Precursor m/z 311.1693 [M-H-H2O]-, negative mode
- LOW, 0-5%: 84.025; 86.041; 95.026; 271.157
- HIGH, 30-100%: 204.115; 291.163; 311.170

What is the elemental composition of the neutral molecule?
C15H24F2N4O2
Candidate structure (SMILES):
COCCn1cc(CN2CCCCC2C(=O)NCC(F)F)cn1
Which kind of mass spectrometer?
Bruker timsTOF Pro 2
CE:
stepped 20/40/60 eV
CCS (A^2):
178.7
